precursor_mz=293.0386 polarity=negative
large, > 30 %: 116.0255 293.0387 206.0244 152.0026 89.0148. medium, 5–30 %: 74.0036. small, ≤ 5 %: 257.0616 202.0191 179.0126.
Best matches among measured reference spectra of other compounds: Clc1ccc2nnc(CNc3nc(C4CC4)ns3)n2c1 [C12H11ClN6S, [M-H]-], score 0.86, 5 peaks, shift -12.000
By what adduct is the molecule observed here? [M-H]-
Neutral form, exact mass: 294.0454
Which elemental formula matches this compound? C11H11ClN6S
Molecular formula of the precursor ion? C11H10ClN6S-
Annotated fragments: 152.0026 C6H3ClN3-, 116.0255 C6H2N3-
Structure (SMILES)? n1nc2ccc(Cl)cn2c1CNc1nc(CC)ns1
Instrument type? Bruker timsTOF Pro 2
Energy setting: 20/40/60 eV combined
Collision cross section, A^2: 164.6
